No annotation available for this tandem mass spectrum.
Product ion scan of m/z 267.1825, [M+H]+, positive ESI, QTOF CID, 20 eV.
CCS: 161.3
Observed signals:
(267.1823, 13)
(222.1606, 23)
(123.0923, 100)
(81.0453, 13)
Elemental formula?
C13H22N4O2
Elucidated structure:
CC(C)n1ccc(CN2CCOC(C)C2C(N)=O)n1
